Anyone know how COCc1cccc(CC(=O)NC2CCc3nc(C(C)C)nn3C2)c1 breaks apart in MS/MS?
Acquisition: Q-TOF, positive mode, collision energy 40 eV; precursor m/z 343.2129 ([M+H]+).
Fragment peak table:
DOMINANT, above 30% of base peak: m/z 105.070 [C8H9+]; 162.103 [C9H12N3+]; 164.119 [C9H14N3+]; 180.114; 311.187 [C18H23N4O+]
INTERMEDIATE, 5-30%: m/z 122.072 [C6H8N3+]; 130.066 [C9H8N+]; 131.050 [C9H7O+]; 136.087 [C7H10N3+]; 179.130 [C9H15N4+]; 181.145 [C9H17N4+]; 182.129
MINOR, below 5%: m/z 95.061 [C5H7N2+]; 138.103 [C7H12N3+]; 150.102 [C8H12N3+]
CCS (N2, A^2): 173.2
